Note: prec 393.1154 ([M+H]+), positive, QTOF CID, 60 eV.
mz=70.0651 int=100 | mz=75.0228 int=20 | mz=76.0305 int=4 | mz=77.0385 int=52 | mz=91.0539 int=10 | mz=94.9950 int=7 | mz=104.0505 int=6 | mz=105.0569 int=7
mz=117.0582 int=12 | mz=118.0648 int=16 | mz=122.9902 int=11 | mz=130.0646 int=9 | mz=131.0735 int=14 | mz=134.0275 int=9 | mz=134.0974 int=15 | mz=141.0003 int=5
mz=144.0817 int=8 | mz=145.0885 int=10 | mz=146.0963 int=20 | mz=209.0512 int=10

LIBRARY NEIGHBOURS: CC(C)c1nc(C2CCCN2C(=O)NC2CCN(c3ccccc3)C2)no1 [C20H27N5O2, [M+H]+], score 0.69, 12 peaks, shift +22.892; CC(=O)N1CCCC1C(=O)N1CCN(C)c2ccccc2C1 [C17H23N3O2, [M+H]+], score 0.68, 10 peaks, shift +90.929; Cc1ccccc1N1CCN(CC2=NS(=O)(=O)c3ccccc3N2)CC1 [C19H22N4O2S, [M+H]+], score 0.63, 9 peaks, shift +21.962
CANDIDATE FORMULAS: C15H24N2O6S2 (+1.4 ppm), C12H20ClF3N4O5 (+1.8 ppm), C14H29ClO6S2 (-3.3 ppm), C16H17F5N4S (-3.3 ppm), C12H26ClFN4O3S2 (-9.6 ppm); 174 CHNOPSFCl formulas within 10 ppm
FORMULA: C15H24N2O6S2
DIAGNOSTIC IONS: 77.0385 = phenyl; 70.0651 = pyrrolinium (proline/pyrrolidine immonium)
GROUPS: alcohol, methoxy, sulfonamide, benzene ring, pyrrolidine
SMILES: c1cc(S(=O)(=O)N(C)CC(O)COC)ccc1S(=O)(=O)N1CCCC1
